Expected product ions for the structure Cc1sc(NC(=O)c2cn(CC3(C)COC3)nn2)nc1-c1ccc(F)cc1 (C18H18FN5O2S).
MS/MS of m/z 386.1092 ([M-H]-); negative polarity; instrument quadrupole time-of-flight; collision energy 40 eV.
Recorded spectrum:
BEGIN PEAKS
65.015, 3 C3HN2-;
97.995, 3;
107.062, 3 C6H7N2-;
120.025, 3;
134.072, 12 C7H8N3-;
148.044, 5;
158.041, 25;
172.044, 20;
173.051, 14;
180.029, 54 C9H7FNS-;
192.027, 24;
205.024, 8 C10H6FN2S-;
206.033, 100;
207.040, 89 C10H8FN2S-;
214.079, 15;
231.041, 98;
245.043, 3;
284.067, 2;
300.097, 8
END PEAKS
